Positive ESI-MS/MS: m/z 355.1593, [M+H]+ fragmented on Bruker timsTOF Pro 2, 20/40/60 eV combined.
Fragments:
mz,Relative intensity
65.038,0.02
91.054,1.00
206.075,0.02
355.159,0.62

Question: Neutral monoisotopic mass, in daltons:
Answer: 354.1514
Question: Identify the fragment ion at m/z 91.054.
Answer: C7H7+
Question: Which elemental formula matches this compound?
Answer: C19H22N4OS
Question: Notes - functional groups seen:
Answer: lactam; thioether; benzene ring; piperidine
Question: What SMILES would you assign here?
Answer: O=C1CC2(CCCN(c3cncc(SCc4ccccc4)n3)C2)CN1
